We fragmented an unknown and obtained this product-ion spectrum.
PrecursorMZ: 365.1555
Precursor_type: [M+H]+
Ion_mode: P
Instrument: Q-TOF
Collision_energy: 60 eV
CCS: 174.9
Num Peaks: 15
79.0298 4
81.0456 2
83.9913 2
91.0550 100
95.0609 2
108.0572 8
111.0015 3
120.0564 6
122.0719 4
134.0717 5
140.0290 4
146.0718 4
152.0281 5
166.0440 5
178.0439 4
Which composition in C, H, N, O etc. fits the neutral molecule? C19H20N6S. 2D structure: c1ncc(SCc2ccccc2)nc1N1CCN(c2cnccn2)CC1.
